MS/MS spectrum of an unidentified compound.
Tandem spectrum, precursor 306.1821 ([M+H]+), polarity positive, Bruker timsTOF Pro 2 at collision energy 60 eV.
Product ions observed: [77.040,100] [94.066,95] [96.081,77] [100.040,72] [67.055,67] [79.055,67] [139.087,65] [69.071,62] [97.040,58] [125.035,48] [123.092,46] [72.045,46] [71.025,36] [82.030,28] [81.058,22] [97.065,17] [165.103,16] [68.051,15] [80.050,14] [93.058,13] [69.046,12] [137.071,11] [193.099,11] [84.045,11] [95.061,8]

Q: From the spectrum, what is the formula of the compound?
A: C16H23N3O3
Q: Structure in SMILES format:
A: O=C(CCc1nnc(C2CCCC2)o1)N1CC(O)C2(CC2)C1
Q: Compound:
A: 3-(5-cyclopentyl-1,3,4-oxadiazol-2-yl)-1-{7-hydroxy-5-azaspiro[2.4]heptan-5-yl}propan-1-one
